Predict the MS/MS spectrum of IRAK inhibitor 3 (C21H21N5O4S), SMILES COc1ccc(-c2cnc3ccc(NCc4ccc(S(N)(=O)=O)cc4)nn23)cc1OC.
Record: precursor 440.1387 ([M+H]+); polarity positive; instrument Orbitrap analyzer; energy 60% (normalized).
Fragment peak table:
strong (>30%): 106.065 212.082 226.085 240.077 315.124 424.108
medium (5-30%): 91.054 214.074 255.088 269.104 270.111 343.119
